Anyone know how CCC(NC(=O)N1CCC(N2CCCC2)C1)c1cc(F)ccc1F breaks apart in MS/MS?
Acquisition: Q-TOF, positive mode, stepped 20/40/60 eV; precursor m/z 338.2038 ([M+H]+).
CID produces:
Short (up to 5%) at m/z 70.066	84.082	96.082.
Medium (5 to 30%) at m/z 113.108	124.113	127.036	141.139	184.145.
Tall (over 30%) at m/z 139.088	167.119	338.205.
CCS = 174.8
